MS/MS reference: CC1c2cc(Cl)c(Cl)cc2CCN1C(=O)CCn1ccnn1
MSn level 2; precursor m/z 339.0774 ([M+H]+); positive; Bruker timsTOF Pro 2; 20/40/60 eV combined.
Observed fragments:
peak_mz, norm. int., Ion
270.0450, 100, C13H14Cl2NO+
129.0701, 44, C10H9+
164.0389, 37, C10H9Cl+
199.0077, 32, C10H9Cl2+
128.0623, 12, C10H8+
163.0311, 11, C10H8Cl+
339.0780, 9, C15H17Cl2N4O+
200.0060, 8, 
158.9767, 7, C7H5Cl2+
127.0546, 6, C10H7+
226.0188, 5, C11H10Cl2N+
197.9876, 3, C9H6Cl2N+
214.0188, 2, C10H10Cl2N+
